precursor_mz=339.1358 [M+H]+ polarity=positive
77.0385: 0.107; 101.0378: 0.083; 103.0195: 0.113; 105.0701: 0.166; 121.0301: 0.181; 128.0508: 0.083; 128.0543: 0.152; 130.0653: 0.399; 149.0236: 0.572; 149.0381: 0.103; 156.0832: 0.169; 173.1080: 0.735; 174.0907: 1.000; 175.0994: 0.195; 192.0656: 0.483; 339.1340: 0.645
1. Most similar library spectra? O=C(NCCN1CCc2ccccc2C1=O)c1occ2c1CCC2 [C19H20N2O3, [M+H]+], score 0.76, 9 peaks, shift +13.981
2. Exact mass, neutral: 338.1300
3. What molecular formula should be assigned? C16H22N2O4S
4. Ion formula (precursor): C16H23N2O4S+
5. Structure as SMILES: CCOC(=O)N1CCN(S(=O)(=O)c2ccc3c(c2)CCC3)CC1
6. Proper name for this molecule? ethyl 4-(2,3-dihydro-1H-indene-5-sulfonyl)piperazine-1-carboxylate
7. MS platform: Bruker timsTOF Pro 2
8. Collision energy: stepped 20/40/60 eV
9. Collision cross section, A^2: 183.4
